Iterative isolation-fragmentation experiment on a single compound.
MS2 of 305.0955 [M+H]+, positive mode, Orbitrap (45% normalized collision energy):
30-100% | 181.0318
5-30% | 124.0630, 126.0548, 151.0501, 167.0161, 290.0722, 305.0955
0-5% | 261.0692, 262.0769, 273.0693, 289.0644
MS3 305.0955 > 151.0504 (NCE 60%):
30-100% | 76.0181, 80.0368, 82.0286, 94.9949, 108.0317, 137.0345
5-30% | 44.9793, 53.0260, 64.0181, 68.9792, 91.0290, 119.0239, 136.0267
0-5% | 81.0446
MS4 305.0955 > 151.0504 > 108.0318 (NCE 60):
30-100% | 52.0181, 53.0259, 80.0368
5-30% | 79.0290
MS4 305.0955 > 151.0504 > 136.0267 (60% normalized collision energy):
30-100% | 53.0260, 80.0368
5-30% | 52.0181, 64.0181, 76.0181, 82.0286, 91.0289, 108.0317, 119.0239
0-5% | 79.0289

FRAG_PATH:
C15H17N2O3S+ -(C8H10OS)-> C7H7N2O2+ -(C2H3O)-> C5H4N2O+
C15H17N2O3S+ -(C8H10OS)-> C7H7N2O2+ -(CH3)-> C6H4N2O2+
Question: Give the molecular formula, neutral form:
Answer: C15H16N2O3S
Question: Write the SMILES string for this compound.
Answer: COc1ccc(NC(=O)c2ccc(SC)cc2OC)cn1
